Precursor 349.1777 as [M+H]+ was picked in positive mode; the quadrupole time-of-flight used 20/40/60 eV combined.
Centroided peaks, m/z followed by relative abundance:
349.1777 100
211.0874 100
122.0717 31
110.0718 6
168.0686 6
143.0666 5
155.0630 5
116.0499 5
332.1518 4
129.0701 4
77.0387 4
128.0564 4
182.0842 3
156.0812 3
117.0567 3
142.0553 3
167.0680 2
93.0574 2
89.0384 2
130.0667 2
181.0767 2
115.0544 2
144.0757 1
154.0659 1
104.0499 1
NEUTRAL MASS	348.1699
PRECURSOR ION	C19H21N6O+
FRAGMENTS	211.0874 C13H11N2O+; 122.0717 C6H8N3+; 110.0718 C5H8N3+
DIAGNOSTIC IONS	77.0387 = phenyl
FORMULA	C19H20N6O
RDBE	13
GROUPS	amide; benzene ring; pyrazole
SMILES	O=C(NCc1nnc2n1CCC2)c1cc(C2CC2)nn1-c1ccccc1
NAME	3-cyclopropyl-1-phenyl-N-({5H,6H,7H-pyrrolo[2,1-c][1,2,4]triazol-3-yl}methyl)-1H-pyrazole-5-carboxamide
